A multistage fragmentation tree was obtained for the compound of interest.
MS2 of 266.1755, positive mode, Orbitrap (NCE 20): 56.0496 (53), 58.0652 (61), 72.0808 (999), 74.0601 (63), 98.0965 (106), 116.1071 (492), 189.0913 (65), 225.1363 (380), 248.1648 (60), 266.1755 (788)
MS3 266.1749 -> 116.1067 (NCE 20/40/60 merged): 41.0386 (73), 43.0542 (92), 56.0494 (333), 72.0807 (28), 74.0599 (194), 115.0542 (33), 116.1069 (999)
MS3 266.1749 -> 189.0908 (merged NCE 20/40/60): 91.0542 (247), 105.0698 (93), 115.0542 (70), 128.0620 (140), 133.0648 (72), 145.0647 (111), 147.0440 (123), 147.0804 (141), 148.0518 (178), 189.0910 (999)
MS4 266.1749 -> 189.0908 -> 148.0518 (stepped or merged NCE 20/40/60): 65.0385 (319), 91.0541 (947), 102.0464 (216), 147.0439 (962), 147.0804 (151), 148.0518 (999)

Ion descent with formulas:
C15H24NO3+ -(C9H10O2)-> C6H14NO+
C15H24NO3+ -(C3H11NO)-> C12H13O2+ -(C3H5)-> C9H8O2+
Adduct	[M+H]+
Formula	C15H23NO3
Smiles	C=CCOc1ccccc1OCC(O)CNC(C)C
Name	oxprenolol
